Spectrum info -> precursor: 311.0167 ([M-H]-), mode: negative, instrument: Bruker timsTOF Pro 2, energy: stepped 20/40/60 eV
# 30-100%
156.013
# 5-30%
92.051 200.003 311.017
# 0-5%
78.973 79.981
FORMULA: C12H12N2O4S2
SMILES: c1cc(C(=O)O)ccc1S(=O)(=O)NCc1cnc(C)s1
